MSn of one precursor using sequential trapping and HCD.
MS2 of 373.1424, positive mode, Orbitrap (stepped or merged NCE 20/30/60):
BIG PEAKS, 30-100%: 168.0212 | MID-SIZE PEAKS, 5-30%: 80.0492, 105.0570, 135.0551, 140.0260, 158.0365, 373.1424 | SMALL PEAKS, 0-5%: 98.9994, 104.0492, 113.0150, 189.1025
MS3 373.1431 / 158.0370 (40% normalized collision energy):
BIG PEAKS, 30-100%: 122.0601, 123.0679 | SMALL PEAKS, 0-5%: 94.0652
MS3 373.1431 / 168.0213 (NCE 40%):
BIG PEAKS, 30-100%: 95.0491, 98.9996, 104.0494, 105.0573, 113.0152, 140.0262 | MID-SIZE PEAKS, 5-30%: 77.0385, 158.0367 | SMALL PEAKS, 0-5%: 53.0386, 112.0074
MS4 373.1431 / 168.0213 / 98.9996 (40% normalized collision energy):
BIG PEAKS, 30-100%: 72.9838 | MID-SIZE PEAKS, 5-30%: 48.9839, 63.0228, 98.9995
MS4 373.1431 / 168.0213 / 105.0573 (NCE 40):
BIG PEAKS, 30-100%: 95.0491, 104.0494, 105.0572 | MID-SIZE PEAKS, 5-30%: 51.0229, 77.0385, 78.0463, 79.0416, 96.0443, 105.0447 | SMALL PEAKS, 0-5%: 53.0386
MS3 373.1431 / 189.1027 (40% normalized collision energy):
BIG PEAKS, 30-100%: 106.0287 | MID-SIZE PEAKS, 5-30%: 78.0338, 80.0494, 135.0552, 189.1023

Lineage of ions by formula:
C19H22ClN4O2+, minus C11H15N3O gives C8H7ClNO+, minus CClO gives C7H7N+
C19H22ClN4O2+, minus C8H9ClN2O gives C11H13N2O+
Fragmented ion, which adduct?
[M+H]+
Give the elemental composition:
C19H21ClN4O2
Proposed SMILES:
CNc1ccc(Cl)c(C(=O)NC2CCN(C(=O)c3ccncc3)CC2)c1
